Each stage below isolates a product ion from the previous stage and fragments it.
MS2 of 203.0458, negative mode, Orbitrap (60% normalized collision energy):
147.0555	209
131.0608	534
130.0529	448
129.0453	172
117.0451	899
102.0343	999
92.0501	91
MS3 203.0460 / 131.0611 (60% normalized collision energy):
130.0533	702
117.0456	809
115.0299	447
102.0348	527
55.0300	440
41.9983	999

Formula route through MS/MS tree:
C10H7N2O3-, minus C2O3 gives C8H7N2-
Q: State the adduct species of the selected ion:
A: [M-H]-
Q: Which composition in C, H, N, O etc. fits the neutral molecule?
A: C10H8N2O3
Q: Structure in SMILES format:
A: O=C(O)Cn1c(=O)cnc2ccccc21
